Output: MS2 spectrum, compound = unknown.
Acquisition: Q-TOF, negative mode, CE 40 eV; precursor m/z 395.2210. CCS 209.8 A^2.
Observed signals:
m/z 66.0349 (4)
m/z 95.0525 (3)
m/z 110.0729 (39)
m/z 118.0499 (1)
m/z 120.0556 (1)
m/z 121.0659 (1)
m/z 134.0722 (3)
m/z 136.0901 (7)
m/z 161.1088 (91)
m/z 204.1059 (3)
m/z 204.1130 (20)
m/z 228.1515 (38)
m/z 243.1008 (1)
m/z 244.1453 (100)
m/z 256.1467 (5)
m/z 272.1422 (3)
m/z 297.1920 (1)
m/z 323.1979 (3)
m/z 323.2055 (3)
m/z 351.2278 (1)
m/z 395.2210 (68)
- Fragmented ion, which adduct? [M-H]-
- Mass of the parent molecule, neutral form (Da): 396.2274
- Assign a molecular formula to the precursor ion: C21H27N6O2-
- What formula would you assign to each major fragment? 244.1453 C14H18N3O-; 228.1515 C14H18N3-; 204.1130 C11H14N3O-; 161.1088 C10H13N2-; 110.0729 C5H8N3-
- Molecular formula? C21H28N6O2
- Identify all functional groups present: amide, lactam, aniline nitrogen, pyridine, pyrrolidine, pyrazole
- Propose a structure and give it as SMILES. c1(N2CCCC(NC(=O)c3ccnc(N4CCC(C)C4)c3)C2=O)cc(C)nn1C
- So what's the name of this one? N-[1-(1,3-dimethyl-1H-pyrazol-5-yl)-2-oxopiperidin-3-yl]-2-(3-methylpyrrolidin-1-yl)pyridine-4-carboxamide
